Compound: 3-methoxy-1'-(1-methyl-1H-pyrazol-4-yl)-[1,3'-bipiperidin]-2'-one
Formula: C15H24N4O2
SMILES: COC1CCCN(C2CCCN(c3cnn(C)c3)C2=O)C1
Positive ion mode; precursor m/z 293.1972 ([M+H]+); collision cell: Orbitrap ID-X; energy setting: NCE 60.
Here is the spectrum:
68.049 7
82.065 14
83.073 8
84.080 12
108.055 15
136.112 18
150.102 100
168.138 14
